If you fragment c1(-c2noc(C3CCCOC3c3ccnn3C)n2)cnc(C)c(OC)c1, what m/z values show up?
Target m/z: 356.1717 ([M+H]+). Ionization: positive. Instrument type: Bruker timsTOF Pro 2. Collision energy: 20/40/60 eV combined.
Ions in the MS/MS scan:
95.062 5
120.056 2
121.067 6
149.059 10
149.072 4
164.083 53
193.098 3
218.094 5
356.174 100
CCS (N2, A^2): 186.6
